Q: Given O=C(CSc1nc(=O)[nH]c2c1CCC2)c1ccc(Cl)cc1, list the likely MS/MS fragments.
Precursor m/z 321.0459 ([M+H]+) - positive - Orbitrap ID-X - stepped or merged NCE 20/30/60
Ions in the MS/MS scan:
125.0147:216
129.0097:56
135.0548:37
138.9939:999
149.0705:24
321.0457:536
